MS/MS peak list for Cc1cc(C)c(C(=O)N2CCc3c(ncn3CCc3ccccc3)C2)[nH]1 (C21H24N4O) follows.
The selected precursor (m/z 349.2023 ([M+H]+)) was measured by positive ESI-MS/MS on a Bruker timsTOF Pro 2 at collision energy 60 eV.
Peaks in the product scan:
# large (>30%)
105.070 [C8H9+]
# medium (5-30%)
77.039 [C6H5+], 79.054 [C6H7+], 95.060 [C5H7N2+], 103.054 [C8H7+], 122.061 [C7H8NO+], 199.124 [C13H15N2+]
# small (<5%)
94.065 [C6H8N+], 124.087 [C6H10N3+], 228.150 [C14H18N3+]
